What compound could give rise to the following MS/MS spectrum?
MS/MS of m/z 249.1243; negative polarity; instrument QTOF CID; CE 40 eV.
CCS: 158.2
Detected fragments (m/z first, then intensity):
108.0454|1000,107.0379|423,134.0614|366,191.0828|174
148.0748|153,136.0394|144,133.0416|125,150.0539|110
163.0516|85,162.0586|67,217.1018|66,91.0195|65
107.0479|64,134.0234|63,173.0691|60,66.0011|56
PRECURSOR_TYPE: [M-H]-. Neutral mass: 250.1317. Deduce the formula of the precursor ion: C13H17N2O3-. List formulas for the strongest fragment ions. 191.0828 C10H11N2O2-, 163.0516 C8H7N2O2-, 150.0539 C8H8NO2-, 136.0394 C7H6NO2-, 133.0416 C7H5N2O-, 108.0454 C6H6NO-, 107.0379 C6H5NO-, 91.0195 C6H3O-. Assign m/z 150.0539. C8H8NO2-. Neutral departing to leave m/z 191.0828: C3H6O. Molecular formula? C13H18N2O3. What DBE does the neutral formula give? 6. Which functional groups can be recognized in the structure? amide; methoxy; pyridine. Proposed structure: COCCN(C(=O)c1ccc(C)[nH]c1=O)C1CC1. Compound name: N-cyclopropyl-N-(2-methoxyethyl)-6-methyl-2-oxo-1,2-dihydropyridine-3-carboxamide.
